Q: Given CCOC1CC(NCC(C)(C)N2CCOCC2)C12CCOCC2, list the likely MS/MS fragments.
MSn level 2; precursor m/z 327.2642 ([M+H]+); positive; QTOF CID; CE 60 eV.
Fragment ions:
intense: 77.039 [C6H5+], 79.055 [C6H7+], 86.060 [C4H8NO+], 91.055 [C7H7+], 93.071 [C7H9+], 142.123 [C8H16NO+]. moderate: 67.055 [C5H7+], 81.070 [C6H9+], 82.065 [C5H8N+], 83.049 [C5H7O+], 95.050 [C6H7O+], 95.087 [C7H11+], 96.081 [C6H10N+], 103.054 [C8H7+], 105.071 [C8H9+], 112.077 [C6H10NO+], 123.081 [C8H11O+], 125.041, 127.100 [C7H13NO+].
CCS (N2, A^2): 178.9
